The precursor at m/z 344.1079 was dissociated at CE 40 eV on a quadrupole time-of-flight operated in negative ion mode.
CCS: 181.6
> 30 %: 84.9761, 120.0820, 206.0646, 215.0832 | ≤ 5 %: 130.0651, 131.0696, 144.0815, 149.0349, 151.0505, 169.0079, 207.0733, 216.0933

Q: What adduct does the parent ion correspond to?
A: [M-H]-
Q: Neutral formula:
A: C17H19N3O3S
Q: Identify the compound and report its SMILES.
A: Cc1cc(C(=O)N2CSCC2C(=O)Nc2cccc(C)c2C)on1
Q: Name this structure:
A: N-(2,3-dimethylphenyl)-3-(3-methyl-1,2-oxazole-5-carbonyl)-1,3-thiazolidine-4-carboxamide
